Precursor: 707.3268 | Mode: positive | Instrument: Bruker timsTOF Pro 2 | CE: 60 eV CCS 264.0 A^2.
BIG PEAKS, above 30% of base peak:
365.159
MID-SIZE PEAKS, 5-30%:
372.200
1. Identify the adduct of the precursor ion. [2M+Na]+
2. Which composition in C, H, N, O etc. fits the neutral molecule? C18H22N4O3
3. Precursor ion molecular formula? C36H44N8NaO6+
4. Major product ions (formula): 365.159 C18H22N4NaO3+
5. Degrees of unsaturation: 10
